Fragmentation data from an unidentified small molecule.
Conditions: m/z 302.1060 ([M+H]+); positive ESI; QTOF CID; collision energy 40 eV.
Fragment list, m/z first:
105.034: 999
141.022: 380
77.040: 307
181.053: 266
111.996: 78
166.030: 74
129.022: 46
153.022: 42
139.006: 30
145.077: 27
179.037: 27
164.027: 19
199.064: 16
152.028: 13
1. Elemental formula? C16H16ClN3O
2. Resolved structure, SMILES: O=C(NC1CCN(c2ncccc2Cl)C1)c1ccccc1
